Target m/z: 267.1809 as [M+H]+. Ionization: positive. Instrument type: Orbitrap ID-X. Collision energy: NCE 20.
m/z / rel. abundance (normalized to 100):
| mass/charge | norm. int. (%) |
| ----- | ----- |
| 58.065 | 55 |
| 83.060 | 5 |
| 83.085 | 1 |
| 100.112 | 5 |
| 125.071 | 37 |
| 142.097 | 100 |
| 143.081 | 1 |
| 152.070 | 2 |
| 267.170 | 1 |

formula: C13H22N4O2
groups: urea
smiles: Cc1nc(C(C)(C)NC(=O)NCC2CCCC2)no1
